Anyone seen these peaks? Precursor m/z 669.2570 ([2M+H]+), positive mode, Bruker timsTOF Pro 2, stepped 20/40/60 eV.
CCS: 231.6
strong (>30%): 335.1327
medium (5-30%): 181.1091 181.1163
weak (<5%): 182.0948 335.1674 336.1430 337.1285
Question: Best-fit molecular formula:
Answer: C16H16F2N4O2
Question: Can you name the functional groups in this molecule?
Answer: amide; benzene ring; pyrrolidine; pyrimidine; aryl fluoride
Question: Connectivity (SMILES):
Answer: c1(N)nc(O)cc(C2CCN(C(=O)Cc3cc(F)ccc3F)C2)n1
